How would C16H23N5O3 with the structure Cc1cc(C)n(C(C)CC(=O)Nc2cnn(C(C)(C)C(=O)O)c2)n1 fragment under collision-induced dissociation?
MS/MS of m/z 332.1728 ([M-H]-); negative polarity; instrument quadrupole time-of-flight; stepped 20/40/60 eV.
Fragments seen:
w, below 5%	286.148, 285.143, 261.171, 176.082, 150.067, 108.020
m, 5-30%	246.135, 165.103, 163.088
s, above 30% of base peak	332.172, 288.183, 192.114, 95.060
CCS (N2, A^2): 182.2
